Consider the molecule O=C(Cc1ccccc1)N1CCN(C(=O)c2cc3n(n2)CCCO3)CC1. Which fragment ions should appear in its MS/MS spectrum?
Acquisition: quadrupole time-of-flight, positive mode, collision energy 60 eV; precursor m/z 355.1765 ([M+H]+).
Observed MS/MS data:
+ [up to 5%]: 93.0453 [C5H5N2+] 150.0667 [C7H8N3O+]
++ [5 to 30%]: 91.0548 [C7H7+] 95.0247 [C4H3N2O+]
+++ [over 30%]: 151.0510 [C7H7N2O2+]
